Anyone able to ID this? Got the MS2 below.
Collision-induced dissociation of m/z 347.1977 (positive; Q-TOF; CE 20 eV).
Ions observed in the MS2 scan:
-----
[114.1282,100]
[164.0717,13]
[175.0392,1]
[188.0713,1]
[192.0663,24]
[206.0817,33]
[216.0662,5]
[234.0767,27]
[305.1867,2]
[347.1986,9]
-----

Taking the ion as [M+H]+, the neutral mass is 347.1977 - 1.0073 = 346.1904 Da.
Exam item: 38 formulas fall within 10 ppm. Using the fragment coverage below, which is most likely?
C12H26N8O2S +1.4 ppm, 99%
C19H26N2O4 +3.4 ppm, 100%
C9H24F2N8O4 +4.5 ppm, 94%
C14H27ClN6O2 +5.8 ppm, 94%
C10H25F3N8S +8.4 ppm, 97%
With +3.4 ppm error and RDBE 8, C19H26N2O4 fits the fragments better than the alternatives.
The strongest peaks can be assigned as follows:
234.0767 C12H12NO4+, loss of C7H15N
216.0662 C12H10NO3+, loss of C7H17NO
206.0817 C11H12NO3+, loss of C8H15NO
192.0663 C10H10NO3+, loss of C9H17NO
164.0717 C9H10NO2+, loss of C10H17NO2
114.1282 C7H16N+, loss of C12H11NO4
Annotated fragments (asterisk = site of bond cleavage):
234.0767 *C(=O)C(Cc1ccc2c(c1)OCO2)NC(C)=O
206.0817 *C(Cc1ccc2c(c1)OCO2)NC(C)=O
164.0717 *NC(*)Cc1ccc2c(c1)OCO2
114.1282 *N1CCCCCCC1
The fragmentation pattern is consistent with O=C(C(Cc1ccc2c(c1)OCO2)NC(C)=O)N1CCCCCCC1, formula C19H26N2O4.
